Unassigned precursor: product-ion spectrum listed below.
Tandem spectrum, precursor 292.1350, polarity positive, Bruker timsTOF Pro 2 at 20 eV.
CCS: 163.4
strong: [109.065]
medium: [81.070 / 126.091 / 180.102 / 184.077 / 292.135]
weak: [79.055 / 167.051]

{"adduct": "[M+H-NH3]+", "formula": "C16H21FN2O3", "smiles": "NC(=O)C1CCCCC1NC(=O)CCOc1ccccc1F"}
